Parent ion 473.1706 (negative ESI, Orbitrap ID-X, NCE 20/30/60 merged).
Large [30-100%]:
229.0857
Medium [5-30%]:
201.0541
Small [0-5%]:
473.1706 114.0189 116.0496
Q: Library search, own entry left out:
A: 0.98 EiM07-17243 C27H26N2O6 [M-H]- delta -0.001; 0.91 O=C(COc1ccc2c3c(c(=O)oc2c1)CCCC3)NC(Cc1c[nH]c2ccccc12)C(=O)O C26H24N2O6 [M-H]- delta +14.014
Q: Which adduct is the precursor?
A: [M-H]-
Q: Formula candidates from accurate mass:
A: C27H26N2O6 (-2.6 ppm), C17H29F3N4O6S (+4.0 ppm), C23H30N4O3S2 (+4.1 ppm); 140 CHNOPSFCl formulas within 5 ppm
Q: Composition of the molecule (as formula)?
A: C27H26N2O6
Q: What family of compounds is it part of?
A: Organic acids and derivatives > Carboxylic acids and derivatives
Q: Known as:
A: EiM07-17269
Q: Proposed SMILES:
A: Cc1cc(OCC(=O)NC(Cc2c[nH]c3ccccc23)C(=O)O)c2c3c(c(=O)oc2c1)CCCC3
